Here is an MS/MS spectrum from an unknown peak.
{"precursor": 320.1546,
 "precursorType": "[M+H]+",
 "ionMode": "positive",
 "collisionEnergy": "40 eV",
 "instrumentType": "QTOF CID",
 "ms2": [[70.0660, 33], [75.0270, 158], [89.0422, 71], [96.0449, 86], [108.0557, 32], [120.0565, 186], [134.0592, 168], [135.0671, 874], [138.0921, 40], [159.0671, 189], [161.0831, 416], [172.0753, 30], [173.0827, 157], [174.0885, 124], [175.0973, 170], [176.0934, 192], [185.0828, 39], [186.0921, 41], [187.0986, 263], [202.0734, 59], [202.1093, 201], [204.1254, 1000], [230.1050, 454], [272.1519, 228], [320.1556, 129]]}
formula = C15H21N5OS
smiles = CSC(C)CC(=O)N1CCC(Nc2ccc3nccn3n2)C1
